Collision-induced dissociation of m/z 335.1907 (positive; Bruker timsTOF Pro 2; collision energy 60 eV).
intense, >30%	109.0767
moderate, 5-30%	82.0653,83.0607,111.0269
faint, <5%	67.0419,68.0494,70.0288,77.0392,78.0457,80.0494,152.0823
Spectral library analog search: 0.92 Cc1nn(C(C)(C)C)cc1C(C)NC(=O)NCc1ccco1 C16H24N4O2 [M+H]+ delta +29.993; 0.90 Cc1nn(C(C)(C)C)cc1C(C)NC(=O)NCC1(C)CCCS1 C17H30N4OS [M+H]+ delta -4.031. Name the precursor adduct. [M+H]+. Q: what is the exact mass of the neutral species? 334.1827. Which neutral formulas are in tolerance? C17H26N4OS (+2.1 ppm), C14H24F2N4O3 (+5.3 ppm), C16H30O5S (+6.1 ppm), C14H30N4OS2 (-8.0 ppm); 28 CHNOPSFCl formulas within 10 ppm. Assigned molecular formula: C17H26N4OS. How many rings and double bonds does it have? 7. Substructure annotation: urea; thiophene; pyrazole. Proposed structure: Cc1ccc(CNC(=O)NC(C)c2cn(C(C)(C)C)nc2C)s1.
